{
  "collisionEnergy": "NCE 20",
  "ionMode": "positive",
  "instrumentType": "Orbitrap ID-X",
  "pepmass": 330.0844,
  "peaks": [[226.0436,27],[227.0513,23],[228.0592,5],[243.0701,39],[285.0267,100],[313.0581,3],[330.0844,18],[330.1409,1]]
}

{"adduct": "[M+H]+", "neutral_mass": "329.0769", "formula": "C15H15N5S2", "fragments": "285.0267 C13H9N4S2+; 243.0701 C12H11N4S+; 228.0592 C12H10N3S+; 227.0513 C12H9N3S+; 226.0436 C12H8N3S+", "groups": "benzene ring, thiophene, pyrimidine", "smiles": "CCNC(=S)NNc1ncnc2scc(-c3ccccc3)c12"}
